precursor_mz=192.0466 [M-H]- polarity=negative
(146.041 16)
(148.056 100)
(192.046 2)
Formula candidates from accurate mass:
C10H8FNO2 (-0.2 ppm), C5H9ClFN5 (+4.3 ppm)
Composition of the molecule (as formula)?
C10H8FNO2
Moieties:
carboxylic acid; benzene ring; indole; aryl fluoride
Annotated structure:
O=C(O)Cc1c[nH]c2ccc(F)cc12
Any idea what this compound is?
5-Fluoroindole-3-acetic acid
Which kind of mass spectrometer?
Orbitrap ID-X
Collision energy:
20% (normalized)
